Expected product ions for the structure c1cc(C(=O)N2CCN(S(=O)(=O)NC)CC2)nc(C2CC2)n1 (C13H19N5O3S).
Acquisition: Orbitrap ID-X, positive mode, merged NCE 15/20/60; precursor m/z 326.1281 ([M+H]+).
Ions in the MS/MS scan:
m/z | Int. | Ion
45.0334 | 0.02 | 
70.0649 | 0.03 | C4H8N+
92.0493 | 0.05 | 
104.0492 | 0.03 | C7H6N+
119.0602 | 0.45 | C7H7N2+
146.0711 | 0.12 | C8H8N3+
187.0502 | 0.02 | 
190.0974 | 0.22 | C10H12N3O+
215.1291 | 0.03 | C12H15N4+
229.0972 | 0.09 | 
233.1397 | 1.00 | C12H17N4O+
326.1275 | 0.07 | C13H20N5O3S+
